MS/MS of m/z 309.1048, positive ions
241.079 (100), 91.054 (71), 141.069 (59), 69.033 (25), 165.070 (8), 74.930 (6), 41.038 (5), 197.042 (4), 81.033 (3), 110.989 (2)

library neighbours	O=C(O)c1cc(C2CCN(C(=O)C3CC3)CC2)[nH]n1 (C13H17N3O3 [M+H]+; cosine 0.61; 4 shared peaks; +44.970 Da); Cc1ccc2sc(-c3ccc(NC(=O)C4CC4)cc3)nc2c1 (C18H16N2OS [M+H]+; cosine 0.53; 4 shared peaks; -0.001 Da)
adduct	[M+H]+
neutral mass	308.0983
formula	C18H16N2OS
fragments	241.079 C14H13N2S+; 141.069 C11H9+; 91.054 C7H7+; 69.033 C4H5O+; 41.038 C3H5+
smiles	O=C(Nc1ncc(Cc2cccc3ccccc23)s1)C1CC1
instrument	Orbitrap ID-X
collision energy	NCE 60
